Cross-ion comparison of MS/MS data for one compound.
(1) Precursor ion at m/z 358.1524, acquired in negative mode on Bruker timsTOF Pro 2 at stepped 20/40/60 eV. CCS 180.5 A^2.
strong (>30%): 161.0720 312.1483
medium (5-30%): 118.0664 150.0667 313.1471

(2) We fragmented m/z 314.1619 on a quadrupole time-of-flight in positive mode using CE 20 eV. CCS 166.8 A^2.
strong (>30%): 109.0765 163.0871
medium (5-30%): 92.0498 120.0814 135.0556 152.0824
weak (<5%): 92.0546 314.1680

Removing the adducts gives 313.1542 from 358.1524 as [M+HCOO]-; 313.1546 from 314.1619 as [M+H]+.
- Assigned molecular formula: C16H19N5O2
- Fragment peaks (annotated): from the [M+HCOO]- precursor, 312.1483 C16H18N5O2-; 161.0720 C9H9N2O-; 150.0667 C7H8N3O-; 118.0664 C8H8N-
- Structure, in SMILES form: CC(NC(=O)NCc1ccccn1)c1ccc(NC(N)=O)cc1
- Substance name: 1-{1-[4-(carbamoylamino)phenyl]ethyl}-3-[(pyridin-2-yl)methyl]urea
